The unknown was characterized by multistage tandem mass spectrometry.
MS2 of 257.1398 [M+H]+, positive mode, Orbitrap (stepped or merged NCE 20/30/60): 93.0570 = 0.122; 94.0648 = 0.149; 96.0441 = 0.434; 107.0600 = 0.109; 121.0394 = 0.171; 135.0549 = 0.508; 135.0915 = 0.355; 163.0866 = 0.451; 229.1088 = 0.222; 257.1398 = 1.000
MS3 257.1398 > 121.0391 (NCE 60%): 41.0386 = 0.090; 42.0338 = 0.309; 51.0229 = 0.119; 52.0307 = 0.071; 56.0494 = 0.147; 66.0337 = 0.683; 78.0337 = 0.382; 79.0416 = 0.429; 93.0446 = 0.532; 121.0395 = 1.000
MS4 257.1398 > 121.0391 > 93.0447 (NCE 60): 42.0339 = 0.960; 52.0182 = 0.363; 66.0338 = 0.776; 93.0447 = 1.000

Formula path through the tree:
C14H17N4O+ -(C8H12N2)-> C6H5N2O+ -(CO)-> C5H5N2+
Suggest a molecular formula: C14H16N4O. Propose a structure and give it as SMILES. Cn1ncc(C2CCC2)c1C(=O)Nc1ccncc1.
